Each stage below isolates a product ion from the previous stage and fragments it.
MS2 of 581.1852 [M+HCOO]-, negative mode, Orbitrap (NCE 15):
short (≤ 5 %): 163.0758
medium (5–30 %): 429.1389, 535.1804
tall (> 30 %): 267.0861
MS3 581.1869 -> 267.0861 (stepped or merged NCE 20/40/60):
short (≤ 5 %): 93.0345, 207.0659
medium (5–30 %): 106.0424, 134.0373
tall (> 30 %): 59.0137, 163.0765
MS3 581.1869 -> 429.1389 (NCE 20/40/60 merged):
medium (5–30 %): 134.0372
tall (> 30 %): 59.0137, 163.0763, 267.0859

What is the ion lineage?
C27H33O14- -(C14H18O8)-> C13H15O6-
C27H33O14- -(C8H8O3)-> C19H25O11-
Formula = C26H32O12
Smiles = CC(=O)OC(C)C(O)(Cc1ccc(O)cc1)C(=O)OCc1ccc(OC2OC(CO)C(O)C(O)C2O)cc1
